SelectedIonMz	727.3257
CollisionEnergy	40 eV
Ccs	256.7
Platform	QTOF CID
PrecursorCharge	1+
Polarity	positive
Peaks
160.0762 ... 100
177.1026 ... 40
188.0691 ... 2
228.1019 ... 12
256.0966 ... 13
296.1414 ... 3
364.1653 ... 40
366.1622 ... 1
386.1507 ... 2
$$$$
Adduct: [2M+H]+
Formula: C21H21N3O3
Groups: amide, methoxy, benzene ring, indole
Smiles: COc1ccc2[nH]cc(CC(=O)Nc3cccc(NC(=O)C4CC4)c3)c2c1
